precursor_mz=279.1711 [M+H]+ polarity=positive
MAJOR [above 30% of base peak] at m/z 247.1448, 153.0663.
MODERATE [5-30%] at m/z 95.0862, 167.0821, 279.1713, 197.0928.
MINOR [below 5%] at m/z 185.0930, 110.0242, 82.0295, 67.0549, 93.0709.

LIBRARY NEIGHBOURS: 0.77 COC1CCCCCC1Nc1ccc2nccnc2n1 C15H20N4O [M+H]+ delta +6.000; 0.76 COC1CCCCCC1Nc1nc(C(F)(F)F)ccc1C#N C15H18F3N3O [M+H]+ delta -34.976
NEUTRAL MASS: 278.1630
FORMULA: C15H22N2O3
PRECURSOR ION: C15H23N2O3+
FRAGMENTS: 247.1448 C14H19N2O2+; 197.0928 C9H13N2O3+; 167.0821 C8H11N2O2+; 153.0663 C7H9N2O2+; 95.0862 C7H11+
SMILES: COCCN(CC1CC=CCC1)C(=O)c1cc(C)no1
NAME: N-[(cyclohex-3-en-1-yl)methyl]-N-(2-methoxyethyl)-3-methyl-1,2-oxazole-5-carboxamide
INSTRUMENT: Bruker timsTOF Pro 2
COLLISION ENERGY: 20 eV
CCS: 166.0
